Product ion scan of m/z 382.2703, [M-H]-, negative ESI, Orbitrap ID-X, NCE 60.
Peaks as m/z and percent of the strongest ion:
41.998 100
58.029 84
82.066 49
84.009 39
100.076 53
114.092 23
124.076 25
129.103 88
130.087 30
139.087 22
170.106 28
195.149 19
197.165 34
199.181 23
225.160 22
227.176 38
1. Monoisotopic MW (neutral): 383.2784
2. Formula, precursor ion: C20H36N3O4-
3. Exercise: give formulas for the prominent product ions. 227.176 C12H23N2O2-; 197.165 C11H21N2O-; 129.103 C6H13N2O-; 100.076 C5H10NO-; 84.009 C3H2NO2-; 82.066 C5H8N-; 58.029 C2H4NO-; 41.998 CNO-
4. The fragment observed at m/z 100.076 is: C5H10NO-
5. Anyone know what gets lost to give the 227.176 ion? C8H13NO2
6. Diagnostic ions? 41.998 = cyanate
7. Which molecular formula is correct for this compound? C20H37N3O4
8. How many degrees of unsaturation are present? 4
9. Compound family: Amino acids, peptides, and analogues
10. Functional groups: amide; aldehyde
11. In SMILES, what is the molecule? CCCCC(C=O)NC(=O)C(CC(C)C)NC(=O)C(CC(C)C)NC(C)=O
12. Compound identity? Calpain inhibitor I
